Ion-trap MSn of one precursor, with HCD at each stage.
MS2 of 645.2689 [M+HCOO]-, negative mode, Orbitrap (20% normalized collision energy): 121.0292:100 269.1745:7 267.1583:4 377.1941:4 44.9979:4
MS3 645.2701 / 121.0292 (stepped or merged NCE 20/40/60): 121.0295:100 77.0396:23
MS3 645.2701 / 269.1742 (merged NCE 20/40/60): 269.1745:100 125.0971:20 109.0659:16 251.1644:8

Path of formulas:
C37H41O10-, minus C30H36O8 gives C7H5O2-
Which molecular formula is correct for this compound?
C36H40O8
Q: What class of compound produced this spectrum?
Prenol lipids / Diterpenoids
SMILES:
CC(=O)OC12CC(C)C(OC(=O)c3ccccc3)C1C=C(C)C(OC(=O)c1ccccc1)CC(=O)C(C)(C)C=CC(C)C2=O
